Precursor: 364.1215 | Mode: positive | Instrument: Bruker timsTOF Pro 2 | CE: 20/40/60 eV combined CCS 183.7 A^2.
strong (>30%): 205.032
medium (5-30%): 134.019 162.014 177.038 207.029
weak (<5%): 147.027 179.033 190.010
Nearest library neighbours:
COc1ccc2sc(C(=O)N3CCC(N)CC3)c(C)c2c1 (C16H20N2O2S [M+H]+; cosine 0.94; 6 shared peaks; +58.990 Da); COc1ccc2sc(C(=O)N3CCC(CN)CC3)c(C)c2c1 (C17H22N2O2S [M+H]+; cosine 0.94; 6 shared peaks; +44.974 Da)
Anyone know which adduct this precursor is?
[M+H]+
Formulas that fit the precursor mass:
C18H21NO5S (+0.5 ppm), C19H22FNOS2 (+4.2 ppm), C24H14FN3 (-8.1 ppm), C12H21ClF3N3O4 (-8.4 ppm); 96 CHNOPSFCl formulas within 10 ppm
What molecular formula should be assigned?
C18H21NO5S
Exercise: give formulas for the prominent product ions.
205.032 C11H9O2S+, 177.038 C10H9OS+, 134.019 C8H6S+
Count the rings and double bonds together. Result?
9
Annotation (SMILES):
COc1ccc2sc(C(=O)N(CC(=O)O)C3CCOCC3)c(C)c2c1
Compound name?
2-[1-(5-methoxy-3-methyl-1-benzothiophen-2-yl)-N-(oxan-4-yl)formamido]acetic acid
